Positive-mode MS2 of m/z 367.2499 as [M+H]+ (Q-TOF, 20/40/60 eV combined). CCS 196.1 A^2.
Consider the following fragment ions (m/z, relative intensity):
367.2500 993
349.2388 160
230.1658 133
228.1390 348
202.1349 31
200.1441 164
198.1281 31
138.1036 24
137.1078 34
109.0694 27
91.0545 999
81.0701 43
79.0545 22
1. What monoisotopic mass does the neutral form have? 366.2420
2. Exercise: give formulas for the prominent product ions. 228.1390 C15H18NO+, 200.1441 C14H18N+, 91.0545 C7H7+
3. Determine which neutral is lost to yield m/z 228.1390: C7H13N3
4. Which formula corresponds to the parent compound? C22H30N4O
5. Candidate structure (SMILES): CCn1nc(C)c(NC(=O)C23CCCC2CN(Cc2ccccc2)C3)c1C
6. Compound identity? (3aS,6aS)-2-benzyl-N-(1-ethyl-3,5-dimethyl-1H-pyrazol-4-yl)-octahydrocyclopenta[c]pyrrole-3a-carboxamide
